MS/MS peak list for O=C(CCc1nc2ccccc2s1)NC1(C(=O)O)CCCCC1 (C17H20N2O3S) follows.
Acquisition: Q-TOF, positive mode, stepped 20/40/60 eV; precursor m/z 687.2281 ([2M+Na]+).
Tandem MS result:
Tall [over 30%]: 355.109 [C17H20N2NaO3S+]
Medium [5 to 30%]: 166.085 [C7H13NNaO2+], 230.025
Short [up to 5%]: 687.228
Ion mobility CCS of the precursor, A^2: 251.4
